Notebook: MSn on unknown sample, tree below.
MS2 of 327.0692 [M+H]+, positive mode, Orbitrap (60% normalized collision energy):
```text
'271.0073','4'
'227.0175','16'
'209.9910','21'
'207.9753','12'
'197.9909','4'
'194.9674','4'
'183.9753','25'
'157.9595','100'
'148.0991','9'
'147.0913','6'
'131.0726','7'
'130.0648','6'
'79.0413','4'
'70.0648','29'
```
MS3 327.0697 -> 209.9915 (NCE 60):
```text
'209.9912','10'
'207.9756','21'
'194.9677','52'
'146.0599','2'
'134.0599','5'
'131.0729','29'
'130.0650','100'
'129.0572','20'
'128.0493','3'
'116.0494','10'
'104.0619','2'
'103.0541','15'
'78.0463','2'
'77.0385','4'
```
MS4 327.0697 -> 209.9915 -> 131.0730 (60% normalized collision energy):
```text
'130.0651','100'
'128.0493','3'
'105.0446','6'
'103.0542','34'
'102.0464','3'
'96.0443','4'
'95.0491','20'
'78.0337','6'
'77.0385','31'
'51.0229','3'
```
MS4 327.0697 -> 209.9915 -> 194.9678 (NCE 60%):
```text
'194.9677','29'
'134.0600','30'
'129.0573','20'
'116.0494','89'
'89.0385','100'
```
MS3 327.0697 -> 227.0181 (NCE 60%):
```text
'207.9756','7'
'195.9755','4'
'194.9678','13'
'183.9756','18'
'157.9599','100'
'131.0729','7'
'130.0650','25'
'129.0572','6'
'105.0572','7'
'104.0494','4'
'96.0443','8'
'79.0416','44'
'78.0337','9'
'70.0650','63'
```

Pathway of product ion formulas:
C14H20BrN2O2+ -(C5H11NO2)-> C9H9BrN+ -(Br)-> C9H9N+
C14H20BrN2O2+ -(C5H11NO2)-> C9H9BrN+ -(CH3)-> C8H6BrN+
C14H20BrN2O2+ -(C5H8O2)-> C9H12BrN2+
Anyone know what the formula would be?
C14H19BrN2O2
Give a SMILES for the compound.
N1(C(=O)OC(C)(C)C)CCCC1c1cncc(Br)c1
